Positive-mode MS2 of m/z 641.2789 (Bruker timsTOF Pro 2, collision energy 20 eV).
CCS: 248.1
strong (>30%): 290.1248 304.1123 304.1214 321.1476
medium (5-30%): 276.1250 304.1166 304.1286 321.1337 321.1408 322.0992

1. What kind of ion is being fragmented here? [2M+H]+
2. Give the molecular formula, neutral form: C16H20N2O5
3. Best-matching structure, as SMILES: COCC1(C(N)=O)CCCN1C(=O)c1ccc2c(c1)OCCO2
